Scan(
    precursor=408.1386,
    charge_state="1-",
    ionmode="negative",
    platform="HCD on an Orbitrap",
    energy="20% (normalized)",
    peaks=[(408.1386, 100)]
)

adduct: [M-H]-
formula: C17H18F3N7O2
rdbe: 11
